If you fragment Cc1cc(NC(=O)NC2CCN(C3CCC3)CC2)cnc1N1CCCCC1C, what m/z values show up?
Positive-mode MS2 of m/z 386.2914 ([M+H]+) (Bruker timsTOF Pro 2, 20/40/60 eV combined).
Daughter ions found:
>30%: 232.145,386.292 | 5-30%: 110.097,138.129,155.155,181.135 | <5%: 84.081,162.068
